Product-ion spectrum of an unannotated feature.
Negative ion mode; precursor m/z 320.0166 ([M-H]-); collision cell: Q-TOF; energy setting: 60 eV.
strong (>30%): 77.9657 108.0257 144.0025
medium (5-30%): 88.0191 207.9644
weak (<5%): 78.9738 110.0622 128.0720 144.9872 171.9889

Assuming [M-H]-, subtracting the adduct gives 320.0166 + 1.0073 = 321.0239 Da for the neutral.
Formula: C12H13ClFNO4S, +0.3 ppm, RDBE 6 (one of 83 candidates at 10 ppm).
Going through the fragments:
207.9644 C6H4ClFNO2S-, loss of C6H8O2
77.9657 NO2S-, loss of C12H12ClFO2
Explained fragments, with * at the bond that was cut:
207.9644 *NS(=O)(=O)c1cc(F)ccc1Cl
77.9657 *NS(*)(=O)=O
Result: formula C12H13ClFNO4S, SMILES O=C(O)C1CCC(NS(=O)(=O)c2cc(F)ccc2Cl)C1
